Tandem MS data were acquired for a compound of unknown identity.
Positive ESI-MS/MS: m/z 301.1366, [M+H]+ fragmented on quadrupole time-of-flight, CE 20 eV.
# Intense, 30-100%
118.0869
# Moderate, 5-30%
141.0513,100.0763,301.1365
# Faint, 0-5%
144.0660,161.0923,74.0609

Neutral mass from [M+H]+: 301.1366 - 1.0073 = 300.1293 Da.
10 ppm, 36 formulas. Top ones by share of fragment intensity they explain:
C9H16N8O4 -0.4 ppm, 90%
C11H19F3N2O4 -1.2 ppm, 90%
C14H18F2N2O3 +2.6 ppm, 99%
C7H15F3N8O2 +7.7 ppm, 92%
C13H20N2O6 -9.4 ppm, 90%
Best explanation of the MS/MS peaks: C14H18F2N2O3 (+2.6 ppm, RDBE 6).
Annotated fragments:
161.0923 C6H13N2O3+, loss of C8H6F2
144.0660 C6H10NO3+, loss of C8H9F2N
141.0513 C8H7F2+, loss of C6H12N2O3
118.0869 C5H12NO2+, loss of C9H7F2NO
100.0763 C5H10NO+, loss of C9H9F2NO2; methylene-morpholinium
Give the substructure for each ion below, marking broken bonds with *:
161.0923 *NC(=O)N1CCOC(CO)C1
144.0660 *C(=O)N1CCOC(CO)C1
141.0513 *C(C)c1ccc(F)c(F)c1
118.0869 *N1CCOC(CO)C1
The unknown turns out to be N-[1-(3,4-difluorophenyl)ethyl]-2-(hydroxymethyl)morpholine-4-carboxamide; its formula is C14H18F2N2O3 and its SMILES is CC(NC(=O)N1CCOC(CO)C1)c1ccc(F)c(F)c1.
